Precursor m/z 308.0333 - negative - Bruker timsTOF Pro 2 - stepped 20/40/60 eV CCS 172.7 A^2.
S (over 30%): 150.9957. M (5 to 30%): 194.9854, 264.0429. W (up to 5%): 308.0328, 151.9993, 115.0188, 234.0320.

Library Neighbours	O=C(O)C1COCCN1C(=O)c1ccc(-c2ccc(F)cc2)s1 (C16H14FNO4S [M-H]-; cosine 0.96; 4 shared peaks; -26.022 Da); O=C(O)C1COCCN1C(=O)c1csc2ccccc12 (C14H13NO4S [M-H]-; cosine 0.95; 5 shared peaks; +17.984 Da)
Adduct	[M-H]-
Neutral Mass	309.0404
Formula	C14H12ClNO5
Fragments	264.0429 C13H11ClNO3-; 150.9957 C8H4ClO-; 115.0188 C8H3O-
Smiles	O=C(O)C1COCCN1C(=O)c1cc2cc(Cl)ccc2o1
